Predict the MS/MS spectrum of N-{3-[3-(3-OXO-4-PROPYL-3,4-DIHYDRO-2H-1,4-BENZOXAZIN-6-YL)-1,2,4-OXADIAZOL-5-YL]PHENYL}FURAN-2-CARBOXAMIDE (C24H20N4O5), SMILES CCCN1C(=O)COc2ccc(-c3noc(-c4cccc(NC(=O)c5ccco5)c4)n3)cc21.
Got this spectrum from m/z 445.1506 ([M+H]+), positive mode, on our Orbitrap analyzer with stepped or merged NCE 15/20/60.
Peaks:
- S, > 30 %: 214.0500
- M, 5–30 %: 186.0551, 158.0601, 130.0652, 95.0129
- W, ≤ 5 %: 445.1527, 131.0493, 115.0542, 93.0334, 65.0385
